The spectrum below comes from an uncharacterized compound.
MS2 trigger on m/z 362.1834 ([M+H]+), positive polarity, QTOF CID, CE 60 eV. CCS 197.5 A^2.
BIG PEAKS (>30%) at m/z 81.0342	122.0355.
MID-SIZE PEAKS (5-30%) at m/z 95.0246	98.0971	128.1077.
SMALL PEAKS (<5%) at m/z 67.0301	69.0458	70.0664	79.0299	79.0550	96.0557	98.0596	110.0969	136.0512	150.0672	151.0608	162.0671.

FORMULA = C17H23N5O4
SMILES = CC1CN(C(=O)Cn2cc(NC(=O)NCc3ccco3)cn2)CC(C)O1
